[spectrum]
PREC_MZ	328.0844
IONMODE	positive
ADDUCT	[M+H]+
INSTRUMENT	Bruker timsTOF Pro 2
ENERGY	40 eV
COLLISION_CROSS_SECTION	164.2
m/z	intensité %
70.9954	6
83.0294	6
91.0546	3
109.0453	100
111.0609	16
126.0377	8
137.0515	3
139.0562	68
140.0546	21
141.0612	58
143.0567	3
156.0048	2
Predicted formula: C15H18FNO2S2. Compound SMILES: COc1ccc(F)cc1CS(=O)Cc1csc(C(C)C)n1.
